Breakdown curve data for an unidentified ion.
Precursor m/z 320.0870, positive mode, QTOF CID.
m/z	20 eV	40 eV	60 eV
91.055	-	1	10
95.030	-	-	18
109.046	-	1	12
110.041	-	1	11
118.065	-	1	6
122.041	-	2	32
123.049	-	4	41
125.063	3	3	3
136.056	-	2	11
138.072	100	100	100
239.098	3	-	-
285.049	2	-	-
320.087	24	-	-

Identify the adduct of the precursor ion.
[M+H]+
Formula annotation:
C15H14FN3O2S
Assigned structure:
CN(CC1=Nc2ccccc2S(=O)(=O)N1)c1ccc(F)cc1
